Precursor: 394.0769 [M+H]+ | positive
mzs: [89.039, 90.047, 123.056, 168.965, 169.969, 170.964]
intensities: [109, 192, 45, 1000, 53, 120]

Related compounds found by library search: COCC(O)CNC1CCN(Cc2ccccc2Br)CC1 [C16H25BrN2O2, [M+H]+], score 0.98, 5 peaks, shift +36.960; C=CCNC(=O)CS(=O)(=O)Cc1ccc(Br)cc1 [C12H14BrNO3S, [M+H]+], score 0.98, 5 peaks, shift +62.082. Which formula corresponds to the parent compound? C17H20BrN3O3. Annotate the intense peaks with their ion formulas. 168.965 C7H6Br+, 123.056 C6H7N2O+, 90.047 C7H6+, 89.039 C7H5+. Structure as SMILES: C(c1cccc(Br)c1)n1nc(C)c(C(=O)N(C)CCC(=O)O)c1C. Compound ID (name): 3-(1-{1-[(3-bromophenyl)methyl]-3,5-dimethyl-1H-pyrazol-4-yl}-N-methylformamido)propanoic acid. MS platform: Bruker timsTOF Pro 2. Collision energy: 60 eV. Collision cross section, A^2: 186.8.
